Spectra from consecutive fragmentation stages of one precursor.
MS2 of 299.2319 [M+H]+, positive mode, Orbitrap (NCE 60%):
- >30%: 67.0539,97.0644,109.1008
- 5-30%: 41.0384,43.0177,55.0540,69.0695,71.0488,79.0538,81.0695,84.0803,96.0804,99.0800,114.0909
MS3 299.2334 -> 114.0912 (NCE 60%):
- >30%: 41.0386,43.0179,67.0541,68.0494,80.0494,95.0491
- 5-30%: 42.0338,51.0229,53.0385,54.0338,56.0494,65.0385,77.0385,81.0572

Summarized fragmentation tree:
C16H31N2O3+ -(C10H19NO2)-> C6H12NO+
formula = C16H30N2O3
smiles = CCC1(CC)C(NC(=O)C(N)C2CCOCC2)CC1OC
